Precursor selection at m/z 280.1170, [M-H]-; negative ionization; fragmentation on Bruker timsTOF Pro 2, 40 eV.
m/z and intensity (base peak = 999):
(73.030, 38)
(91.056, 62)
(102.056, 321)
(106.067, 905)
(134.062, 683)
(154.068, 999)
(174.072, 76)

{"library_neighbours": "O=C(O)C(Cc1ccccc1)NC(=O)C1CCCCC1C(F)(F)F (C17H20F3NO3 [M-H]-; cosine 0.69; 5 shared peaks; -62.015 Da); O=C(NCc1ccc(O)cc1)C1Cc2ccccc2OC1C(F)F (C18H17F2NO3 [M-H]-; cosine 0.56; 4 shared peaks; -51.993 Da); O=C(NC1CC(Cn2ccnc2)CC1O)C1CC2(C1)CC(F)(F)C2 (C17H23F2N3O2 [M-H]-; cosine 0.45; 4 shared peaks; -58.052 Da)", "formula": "C12H18F3NO3", "fragments": "154.068 C8H9FNO-; 134.062 C8H8NO-; 106.067 C7H8N-", "smiles": "CC(CNC(=O)C1CCCCC1C(F)(F)F)C(=O)O"}
